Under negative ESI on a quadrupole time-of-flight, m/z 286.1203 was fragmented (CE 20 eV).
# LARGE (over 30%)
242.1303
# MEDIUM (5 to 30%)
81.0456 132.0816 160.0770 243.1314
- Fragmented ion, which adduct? [M-H]-
- Neutral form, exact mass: 287.1270
- Formulas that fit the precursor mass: C15H17N3O3 (+2.0 ppm), C11H21F3NO2P (+4.8 ppm), C9H18N7O2P (+5.6 ppm); 28 CHNOPSFCl formulas within 10 ppm
- Chemical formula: C15H17N3O3
- Proper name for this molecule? 2-(3,5-dimethylphenyl)-2-[(1-methyl-1H-pyrazol-5-yl)formamido]acetic acid
- Best-matching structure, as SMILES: Cc1cc(C)cc(C(NC(=O)c2ccnn2C)C(=O)O)c1
